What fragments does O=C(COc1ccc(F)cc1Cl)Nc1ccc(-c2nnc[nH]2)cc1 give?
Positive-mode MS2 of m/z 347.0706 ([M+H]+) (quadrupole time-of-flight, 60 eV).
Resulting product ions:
201.0775:100[C10H9N4O+] 173.0829:61 133.0643:53 160.0750:41 174.0668:19 159.0790:10 159.0594:9 146.0717:9[C8H8N3+] 131.0608:6 158.0715:6 106.0527:6 132.0471:6
CCS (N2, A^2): 187.0
